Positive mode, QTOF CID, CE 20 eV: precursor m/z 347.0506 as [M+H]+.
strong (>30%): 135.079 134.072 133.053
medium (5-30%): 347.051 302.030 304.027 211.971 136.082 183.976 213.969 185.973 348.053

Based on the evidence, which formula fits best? C15H15BrN4O
Which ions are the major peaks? 302.030 C14H13BrN3+; 211.971 C8H7BrNO+; 183.976 C7H7BrN+; 134.072 C7H8N3+; 133.053 C6H5N4+
What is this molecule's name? 2-(4-bromophenyl)-2-{5H,6H,7H,8H-pyrido[3,4-d]pyrimidin-7-yl}acetamide
SMILES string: NC(=O)C(c1ccc(Br)cc1)N1CCc2cncnc2C1
